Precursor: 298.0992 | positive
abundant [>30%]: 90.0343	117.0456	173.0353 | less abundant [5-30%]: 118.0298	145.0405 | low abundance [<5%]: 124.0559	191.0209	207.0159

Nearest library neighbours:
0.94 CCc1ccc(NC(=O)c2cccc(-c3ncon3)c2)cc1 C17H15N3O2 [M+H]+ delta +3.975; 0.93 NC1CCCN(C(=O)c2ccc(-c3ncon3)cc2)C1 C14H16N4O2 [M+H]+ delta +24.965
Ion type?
[M+H]+
Formulas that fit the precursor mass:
C16H12FN3O2 (+1.9 ppm), C11H13ClFN7 (+4.8 ppm), C11H12F5N3O (+6.3 ppm), C8H17ClFN7S (-6.6 ppm), C13H16FN3O2S (-9.4 ppm); 36 CHNOPSFCl formulas within 10 ppm
What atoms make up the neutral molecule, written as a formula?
C16H12FN3O2
What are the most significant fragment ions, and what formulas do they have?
173.0353 C9H5N2O2+, 90.0343 C6H4N+
Which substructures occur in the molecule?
amide; benzene ring; aryl fluoride
Proposed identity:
N-(5-fluoro-2-methylphenyl)-3-(1,2,4-oxadiazol-3-yl)benzamide
Which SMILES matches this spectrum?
Cc1ccc(F)cc1NC(=O)c1cccc(-c2ncon2)c1
MS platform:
Bruker timsTOF Pro 2
Which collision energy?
40 eV
CCS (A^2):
169.2
